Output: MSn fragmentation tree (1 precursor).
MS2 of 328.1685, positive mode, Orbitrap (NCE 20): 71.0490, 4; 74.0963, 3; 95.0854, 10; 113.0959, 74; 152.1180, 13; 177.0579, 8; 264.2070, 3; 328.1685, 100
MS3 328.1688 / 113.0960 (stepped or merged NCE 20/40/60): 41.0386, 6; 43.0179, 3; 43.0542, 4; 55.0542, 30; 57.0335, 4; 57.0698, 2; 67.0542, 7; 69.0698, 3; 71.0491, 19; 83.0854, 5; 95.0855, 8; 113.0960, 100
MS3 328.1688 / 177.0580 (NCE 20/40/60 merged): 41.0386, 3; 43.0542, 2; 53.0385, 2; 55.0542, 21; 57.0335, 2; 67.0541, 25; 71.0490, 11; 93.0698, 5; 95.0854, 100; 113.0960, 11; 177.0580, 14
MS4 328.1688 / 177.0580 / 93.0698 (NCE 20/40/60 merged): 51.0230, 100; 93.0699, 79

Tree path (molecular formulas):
C15H26N3O3S+, minus C8H13N3O2S gives C7H13O+
C15H26N3O3S+, minus C8H13N3 gives C7H13O3S+, minus H4O3S gives C7H9+
1. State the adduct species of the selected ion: [M+H]+
2. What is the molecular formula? C15H25N3O3S
3. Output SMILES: O=S(=O)(CCC1CCCOC1)N1CCCC(c2ccn[nH]2)C1
4. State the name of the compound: 1-[2-(oxan-3-yl)ethanesulfonyl]-3-(1H-pyrazol-5-yl)piperidine
